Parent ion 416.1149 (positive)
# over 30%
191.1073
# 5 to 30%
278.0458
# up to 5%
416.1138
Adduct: [M+H]+
Give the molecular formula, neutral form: C19H20F3NO4S
Which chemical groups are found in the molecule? methoxy, sulfonamide, benzene ring, pyrrolidine, trifluoromethyl
2D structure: COc1ccc(C2CCCN2S(=O)(=O)c2ccccc2C(F)(F)F)cc1OC
Instrument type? Bruker timsTOF Pro 2
Which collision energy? 20 eV
Collision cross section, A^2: 178.8
